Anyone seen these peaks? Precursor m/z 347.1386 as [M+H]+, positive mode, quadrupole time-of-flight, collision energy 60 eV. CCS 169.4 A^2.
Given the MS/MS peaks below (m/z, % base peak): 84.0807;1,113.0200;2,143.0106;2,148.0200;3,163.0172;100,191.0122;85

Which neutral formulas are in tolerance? C13H28ClFN2OS2 (-0.7 ppm), C16H18F4N2O2 (+2.6 ppm), C11H27N2O6PS (-4.1 ppm), C12H26O9S (+4.5 ppm), C10H24Cl2N6O3 (+7.6 ppm); 78 CHNOPSFCl formulas within 10 ppm. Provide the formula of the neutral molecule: C16H18F4N2O2. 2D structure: CCNC(=O)C1CCCN(C(=O)c2ccc(F)cc2C(F)(F)F)C1.
